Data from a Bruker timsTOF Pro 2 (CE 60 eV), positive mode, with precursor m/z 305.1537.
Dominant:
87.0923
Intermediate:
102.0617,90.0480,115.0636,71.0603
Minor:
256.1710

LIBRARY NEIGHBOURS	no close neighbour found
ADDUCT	[M+H]+
FORMULA	C13H24N2O4S
RDBE	3
SMILES	O=C(CO)N1CCN(S(=O)(=O)CC2CCCCC2)CC1
